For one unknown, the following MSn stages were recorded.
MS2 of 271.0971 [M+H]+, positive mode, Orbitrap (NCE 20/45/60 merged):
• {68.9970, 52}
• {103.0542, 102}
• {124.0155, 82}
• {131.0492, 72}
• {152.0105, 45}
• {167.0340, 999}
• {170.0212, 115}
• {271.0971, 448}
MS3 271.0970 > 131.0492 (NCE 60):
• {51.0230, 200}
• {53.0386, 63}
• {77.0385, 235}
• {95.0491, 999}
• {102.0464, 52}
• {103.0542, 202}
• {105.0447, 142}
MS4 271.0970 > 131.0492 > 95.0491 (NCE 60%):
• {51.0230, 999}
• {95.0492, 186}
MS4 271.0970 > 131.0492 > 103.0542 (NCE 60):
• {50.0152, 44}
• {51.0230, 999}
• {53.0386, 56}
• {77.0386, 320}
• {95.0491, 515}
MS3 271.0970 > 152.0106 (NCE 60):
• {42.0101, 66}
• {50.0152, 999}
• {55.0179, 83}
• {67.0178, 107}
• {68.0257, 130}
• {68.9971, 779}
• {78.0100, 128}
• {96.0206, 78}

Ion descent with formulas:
C16H15O4+ -(C7H8O3)-> C9H7O+ -(C3)-> C6H7O+
C16H15O4+ -(C7H8O3)-> C9H7O+ -(CO)-> C8H7+
C16H15O4+ -(C9H11)-> C7H4O4+
Question: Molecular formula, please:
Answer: C16H14O4
Question: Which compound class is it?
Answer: Phenylpropanoids and polyketides > Flavonoids > O-methylated flavonoids
Question: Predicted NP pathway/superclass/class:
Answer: Shikimates and Phenylpropanoids / Flavonoids
Question: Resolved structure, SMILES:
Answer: COc1cc(O)cc2c1C(=O)CC(c1ccccc1)O2
Question: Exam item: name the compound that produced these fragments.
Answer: Alpinetin
